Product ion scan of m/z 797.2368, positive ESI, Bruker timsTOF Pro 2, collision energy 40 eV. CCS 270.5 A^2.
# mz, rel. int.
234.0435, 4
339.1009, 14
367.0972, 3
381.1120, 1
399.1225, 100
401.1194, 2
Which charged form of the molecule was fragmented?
[2M+H]+
Assigned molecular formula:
C20H19ClN4O3
For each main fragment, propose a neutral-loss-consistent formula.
339.1009 C18H16ClN4O+; 234.0435 C11H9ClN3O+
Name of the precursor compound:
methyl 2-{3-[1-(2-chlorophenyl)-5-ethyl-1H-1,2,4-triazole-3-amido]phenyl}acetate
Putative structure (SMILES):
c1(Cl)ccccc1-n1nc(C(=O)Nc2cccc(CC(=O)OC)c2)nc1CC
